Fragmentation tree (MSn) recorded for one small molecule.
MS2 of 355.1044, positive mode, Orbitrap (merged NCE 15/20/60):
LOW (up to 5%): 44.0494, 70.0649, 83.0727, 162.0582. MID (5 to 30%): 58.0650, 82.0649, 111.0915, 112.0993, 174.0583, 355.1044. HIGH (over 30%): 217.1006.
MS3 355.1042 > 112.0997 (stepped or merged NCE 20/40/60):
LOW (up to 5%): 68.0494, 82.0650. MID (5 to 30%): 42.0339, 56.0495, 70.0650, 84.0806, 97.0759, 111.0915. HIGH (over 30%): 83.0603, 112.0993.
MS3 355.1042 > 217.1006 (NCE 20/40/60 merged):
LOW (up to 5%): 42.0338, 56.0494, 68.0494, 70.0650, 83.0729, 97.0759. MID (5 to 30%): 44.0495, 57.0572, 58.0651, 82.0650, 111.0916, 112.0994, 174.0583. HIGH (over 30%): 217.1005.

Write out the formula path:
C12H18F3N4O3S+ -(C6H6F3N2O3S)-> C6H12N2+
C12H18F3N4O3S+ -(C3HF3N2O)-> C9H17N2O2S+
1. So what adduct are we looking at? [M+H]+
2. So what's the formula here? C12H17F3N4O3S
3. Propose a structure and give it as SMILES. O=S(=O)(C1CC1)N1CCCN(Cc2nnc(C(F)(F)F)o2)CC1
4. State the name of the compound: 1-(cyclopropanesulfonyl)-4-{[5-(trifluoromethyl)-1,3,4-oxadiazol-2-yl]methyl}-1,4-diazepane
